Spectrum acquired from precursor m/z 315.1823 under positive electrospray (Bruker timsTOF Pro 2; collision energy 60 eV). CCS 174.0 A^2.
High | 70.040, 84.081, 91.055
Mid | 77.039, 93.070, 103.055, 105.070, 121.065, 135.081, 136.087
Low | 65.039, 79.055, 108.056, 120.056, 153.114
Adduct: [M+H]+
Formula: C17H22N4O2
Groups: amide, methoxy, benzene ring, piperidine
Smiles: COc1ccccc1CCC(=O)N1CCCCC1c1nc[nH]n1
